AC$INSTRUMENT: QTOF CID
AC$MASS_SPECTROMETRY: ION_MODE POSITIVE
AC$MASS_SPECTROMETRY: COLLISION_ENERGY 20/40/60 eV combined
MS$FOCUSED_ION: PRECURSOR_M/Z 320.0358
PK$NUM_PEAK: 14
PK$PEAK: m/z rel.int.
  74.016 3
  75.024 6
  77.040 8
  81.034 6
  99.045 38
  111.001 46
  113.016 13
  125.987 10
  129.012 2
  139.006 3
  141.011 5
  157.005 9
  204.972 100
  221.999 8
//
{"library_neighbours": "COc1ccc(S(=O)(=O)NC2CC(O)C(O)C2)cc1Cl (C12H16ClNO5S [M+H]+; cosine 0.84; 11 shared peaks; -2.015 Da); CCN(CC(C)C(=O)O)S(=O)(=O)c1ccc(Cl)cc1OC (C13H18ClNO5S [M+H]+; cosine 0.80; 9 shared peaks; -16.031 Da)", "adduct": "[M+H]+", "formula": "C12H14ClNO5S", "fragments": "204.972 C7H6ClO3S+; 111.001 C6H4Cl+; 99.045 C5H7O2+", "diagnostic_ions": "77.040 = phenyl", "groups": "carboxylic acid, methoxy, sulfonamide, benzene ring, aryl chloride", "smiles": "COc1ccc(Cl)cc1S(=O)(=O)NC1CC(C(=O)O)C1"}
